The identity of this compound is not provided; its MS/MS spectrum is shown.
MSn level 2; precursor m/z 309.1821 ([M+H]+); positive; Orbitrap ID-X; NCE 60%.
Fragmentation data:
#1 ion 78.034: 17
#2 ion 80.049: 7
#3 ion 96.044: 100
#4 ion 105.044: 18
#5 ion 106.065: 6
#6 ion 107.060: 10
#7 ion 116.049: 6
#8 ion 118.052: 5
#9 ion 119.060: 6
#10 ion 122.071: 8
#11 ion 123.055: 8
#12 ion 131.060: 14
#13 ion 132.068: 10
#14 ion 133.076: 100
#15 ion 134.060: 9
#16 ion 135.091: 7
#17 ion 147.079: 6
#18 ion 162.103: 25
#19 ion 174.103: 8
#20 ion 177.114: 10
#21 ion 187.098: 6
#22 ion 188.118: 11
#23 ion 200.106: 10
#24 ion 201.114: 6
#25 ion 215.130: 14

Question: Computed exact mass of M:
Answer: 308.1749
Question: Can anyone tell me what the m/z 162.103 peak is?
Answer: C9H12N3+
Question: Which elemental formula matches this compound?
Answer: C17H20N6
Question: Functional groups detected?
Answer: aniline nitrogen, pyridine, pyrazole, pyrimidine
Question: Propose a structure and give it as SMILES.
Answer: Cc1cc(N(C)C2CN(c3ccccn3)C2)n2nc(C)cc2n1
